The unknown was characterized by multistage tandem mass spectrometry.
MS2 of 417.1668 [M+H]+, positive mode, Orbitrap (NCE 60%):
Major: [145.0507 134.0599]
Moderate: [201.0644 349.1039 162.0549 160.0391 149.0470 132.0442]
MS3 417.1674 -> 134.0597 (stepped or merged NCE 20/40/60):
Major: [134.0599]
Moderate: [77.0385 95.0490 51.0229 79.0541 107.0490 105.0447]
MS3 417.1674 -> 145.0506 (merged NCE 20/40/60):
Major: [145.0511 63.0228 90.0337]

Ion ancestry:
C22H21N6O3+ -(C14H13N5O2)-> C8H8NO+
{"formula": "C22H20N6O3", "smiles": "C1(n2nnc3cc(-c4noc(CN5C(=O)COc6ccccc65)n4)ccc32)CCCC1"}
